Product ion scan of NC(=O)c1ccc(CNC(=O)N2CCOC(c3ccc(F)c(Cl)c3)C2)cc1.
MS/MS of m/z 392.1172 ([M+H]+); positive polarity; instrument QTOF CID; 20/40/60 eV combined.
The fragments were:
strong (>30%): 216.059 392.118
medium (5-30%): 106.066 134.060 137.064 148.057 198.049 375.091
